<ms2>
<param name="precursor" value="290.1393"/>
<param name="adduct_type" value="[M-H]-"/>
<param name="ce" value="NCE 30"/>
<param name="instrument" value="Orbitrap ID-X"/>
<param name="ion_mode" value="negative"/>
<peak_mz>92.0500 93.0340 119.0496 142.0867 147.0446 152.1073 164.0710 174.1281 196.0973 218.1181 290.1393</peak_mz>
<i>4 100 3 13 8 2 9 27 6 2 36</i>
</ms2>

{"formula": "C16H21NO4", "smiles": "CC(Oc1ccccc1)C(=O)N1CCC(CC(=O)O)CC1"}
